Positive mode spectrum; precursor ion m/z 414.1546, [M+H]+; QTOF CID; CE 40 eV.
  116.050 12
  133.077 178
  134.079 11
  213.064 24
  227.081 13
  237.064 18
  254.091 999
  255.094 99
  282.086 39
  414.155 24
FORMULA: C21H18F3N5O
FRAGMENTS: 282.086 C13H11F3N3O+; 254.091 C12H11F3N3+
SMILES: O=C(Cc1c(C)nn(-c2ccc(C(F)(F)F)cn2)c1C)Nc1cccc2[nH]ccc12
